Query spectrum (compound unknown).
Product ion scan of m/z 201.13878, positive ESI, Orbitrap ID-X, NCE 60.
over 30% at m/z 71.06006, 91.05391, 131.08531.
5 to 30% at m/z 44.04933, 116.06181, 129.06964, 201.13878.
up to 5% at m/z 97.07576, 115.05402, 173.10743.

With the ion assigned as [M+H]+, the free molecule has mass 201.13878 - 1.0073 = 200.1315.
2 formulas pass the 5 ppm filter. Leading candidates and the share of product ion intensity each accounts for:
C13H16N2 +0.8 ppm, 100%
C10H17FN2O -4.9 ppm, 31%
With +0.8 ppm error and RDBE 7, C13H16N2 fits the fragments better than the alternatives.
MS2 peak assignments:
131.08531 C10H11+, loss of C3H6N2
129.06964 C10H9+, loss of C3H8N2
91.05391 C7H7+, loss of C6H10N2; benzyl/tropylium
71.06006 C3H7N2+, loss of C10H10
44.04933 C2H6N+, loss of C11H11N
Substructure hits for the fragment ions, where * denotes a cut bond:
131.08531 *C1CCCc2ccccc21
129.06964 *C1CCCc2ccccc21
91.05391 *Cc1ccccc1*
71.06006 *C1=NCCN1
The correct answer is Lopac-T-4264, C13H16N2, SMILES c1ccc2c(c1)CCCC2C1=NCCN1.
